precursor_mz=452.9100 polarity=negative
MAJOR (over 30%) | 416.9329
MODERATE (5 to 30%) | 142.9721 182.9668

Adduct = [M+Cl]-
Formula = C14H12ClIN2OS
Precursor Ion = C14H12Cl2IN2OS-
Fragments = 416.9329 C14H11ClIN2OS-; 142.9721 C6H4ClS-
Smiles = Cc1cc(I)cnc1NC(=O)CSc1ccc(Cl)cc1
Name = 2-[(4-chlorophenyl)sulfanyl]-N-(5-iodo-3-methyl-2-pyridinyl)acetamide
Instrument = Orbitrap ID-X
Collision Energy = NCE 15
